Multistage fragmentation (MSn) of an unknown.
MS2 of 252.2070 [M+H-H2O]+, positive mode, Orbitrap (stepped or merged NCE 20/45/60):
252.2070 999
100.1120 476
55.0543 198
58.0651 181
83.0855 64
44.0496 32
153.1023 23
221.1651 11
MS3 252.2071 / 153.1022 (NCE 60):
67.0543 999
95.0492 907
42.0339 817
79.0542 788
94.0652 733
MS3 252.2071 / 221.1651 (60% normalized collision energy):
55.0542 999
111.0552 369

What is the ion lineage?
C14H26N3O+, minus C6H13N gives C8H13N2O+
C14H26N3O+, minus CH5N gives C13H21N2O+
formula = C14H27N3O2
smiles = CCC(N)(CC)CNC(=O)C12CNCC1CCOC2
